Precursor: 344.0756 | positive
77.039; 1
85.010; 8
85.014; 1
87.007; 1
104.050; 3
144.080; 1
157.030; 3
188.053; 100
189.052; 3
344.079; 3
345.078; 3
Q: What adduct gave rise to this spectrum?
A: [M+Na]+
Q: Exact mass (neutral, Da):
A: 321.0857
Q: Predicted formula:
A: C16H19NO2S2
Q: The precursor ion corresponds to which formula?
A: C16H19NNaO2S2+
Q: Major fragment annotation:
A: 188.053 C11H10NS+, 157.030 C5H10NaO2S+, 85.010 C4H5S+
Q: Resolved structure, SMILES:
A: Cc1nc(-c2ccccc2)sc1CS(=O)(=O)C1CCCC1
Q: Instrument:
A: Bruker timsTOF Pro 2
Q: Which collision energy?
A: stepped 20/40/60 eV
Q: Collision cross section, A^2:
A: 183.8
